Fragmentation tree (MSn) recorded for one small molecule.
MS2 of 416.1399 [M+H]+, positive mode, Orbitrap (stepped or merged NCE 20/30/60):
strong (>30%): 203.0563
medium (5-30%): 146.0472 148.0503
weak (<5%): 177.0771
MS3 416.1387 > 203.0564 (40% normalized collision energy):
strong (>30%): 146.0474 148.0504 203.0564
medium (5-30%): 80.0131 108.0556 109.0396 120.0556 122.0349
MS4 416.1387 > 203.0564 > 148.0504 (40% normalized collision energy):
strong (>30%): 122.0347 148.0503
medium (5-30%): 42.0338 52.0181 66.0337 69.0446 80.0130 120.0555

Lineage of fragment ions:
C19H22N5O4S+ -(C10H15NO2S)-> C9H7N4O2+ -(C2HNO)-> C7H6N3O+
- State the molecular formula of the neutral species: C19H21N5O4S
- Canonical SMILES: CCC(CS(=O)(=O)c1ccccc1)NC(=O)c1cnn(-c2ccc(=O)[nH]n2)c1C
